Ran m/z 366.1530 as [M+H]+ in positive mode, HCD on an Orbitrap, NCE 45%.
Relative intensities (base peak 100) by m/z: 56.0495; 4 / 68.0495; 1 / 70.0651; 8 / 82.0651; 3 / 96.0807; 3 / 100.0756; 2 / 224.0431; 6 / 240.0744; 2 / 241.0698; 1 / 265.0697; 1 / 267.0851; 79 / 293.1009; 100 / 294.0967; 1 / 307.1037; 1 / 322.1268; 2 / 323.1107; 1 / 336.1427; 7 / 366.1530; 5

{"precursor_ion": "C17H19F3N5O+", "neutral_losses": "CH2O (formaldehyde) to 336.1427", "formula": "C17H18F3N5O", "rdbe": "10", "smiles": "FC(F)(F)c1cc(N2CCN(C3COC3)CC2)nc(-c2cccnc2)n1"}
